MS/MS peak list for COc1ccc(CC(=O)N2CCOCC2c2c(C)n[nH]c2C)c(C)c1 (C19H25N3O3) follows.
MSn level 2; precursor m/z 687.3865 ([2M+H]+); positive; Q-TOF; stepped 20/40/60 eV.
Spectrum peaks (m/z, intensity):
86.0603|20%
97.0772|3%
135.0817|10%
139.0880|2%
206.1181|21%
248.1281|8%
344.1972|100%
687.3871|2%
CCS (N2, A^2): 252.2
